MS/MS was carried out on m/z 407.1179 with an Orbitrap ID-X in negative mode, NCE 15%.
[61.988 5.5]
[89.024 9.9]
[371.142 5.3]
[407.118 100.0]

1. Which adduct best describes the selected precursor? [M+Cl]-
2. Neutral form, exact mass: 372.1485
3. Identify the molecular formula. C20H21FN2O4
4. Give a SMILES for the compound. COc1cc(OC)cc(C(=O)NCC2CC(=O)N(c3ccc(F)cc3)C2)c1
